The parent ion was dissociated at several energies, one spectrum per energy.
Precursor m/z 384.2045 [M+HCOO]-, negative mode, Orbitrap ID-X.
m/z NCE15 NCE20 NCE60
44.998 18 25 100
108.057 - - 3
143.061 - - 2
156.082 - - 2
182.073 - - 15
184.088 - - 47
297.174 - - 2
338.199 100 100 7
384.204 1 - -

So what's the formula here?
C19H25N5O
Structure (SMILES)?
c1cc(C)nnc1Nc1cccc(C(=O)NCC2(C)CCNCC2)c1
